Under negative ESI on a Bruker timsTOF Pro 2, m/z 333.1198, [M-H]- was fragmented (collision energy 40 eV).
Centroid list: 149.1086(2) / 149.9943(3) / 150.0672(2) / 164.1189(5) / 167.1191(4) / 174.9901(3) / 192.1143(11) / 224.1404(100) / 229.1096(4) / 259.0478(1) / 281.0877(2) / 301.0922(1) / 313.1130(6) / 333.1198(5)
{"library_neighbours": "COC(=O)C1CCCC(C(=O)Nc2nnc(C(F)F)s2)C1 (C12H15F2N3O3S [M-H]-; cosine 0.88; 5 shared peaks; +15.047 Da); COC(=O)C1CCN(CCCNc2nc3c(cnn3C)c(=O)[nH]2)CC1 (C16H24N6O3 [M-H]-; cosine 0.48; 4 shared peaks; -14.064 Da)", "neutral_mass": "334.1275", "candidate_formulas": "C13H20F2N4O2S (-1.3 ppm), C8H15F5N8O (-5.5 ppm), C10H22Cl2F2N6 (+5.9 ppm), C18H22O4S (+9.6 ppm); 61 CHNOPSFCl formulas within 10 ppm", "formula": "C13H20F2N4O2S", "fragments": "313.1130 C13H18FN4O2S-; 167.1191 C9H15N2O-", "neutral_losses": "FH (hydrogen fluoride) to 313.1130", "groups": "methoxy, urea, pyrrolidine", "name": "N-[5-(difluoromethyl)-1,3,4-thiadiazol-2-yl]-2-(methoxymethyl)-2-propylpyrrolidine-1-carboxamide", "smiles": "C(F)(F)c1nnc(NC(=O)N2CCCC2(CCC)COC)s1"}
